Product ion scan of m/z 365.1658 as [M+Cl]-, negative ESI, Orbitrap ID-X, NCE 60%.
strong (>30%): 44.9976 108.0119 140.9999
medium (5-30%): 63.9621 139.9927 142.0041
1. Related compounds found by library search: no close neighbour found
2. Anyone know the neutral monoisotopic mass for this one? 330.1977
3. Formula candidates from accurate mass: C18H31ClO3 (+0.7 ppm), C9H27FN8O2S (+0.7 ppm), C16H30N2O3S (-4.0 ppm), C12H26N8OS (+4.1 ppm); 11 CHNOPSFCl formulas within 5 ppm
4. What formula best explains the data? C16H30N2O3S
5. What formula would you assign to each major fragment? 108.0119 C2H6NO2S-; 63.9621 O2S-
6. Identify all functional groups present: amide, sulfonamide, piperidine
7. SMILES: CCCS(=O)(=O)N1CCC(C(=O)NC2CCCCC2C)CC1
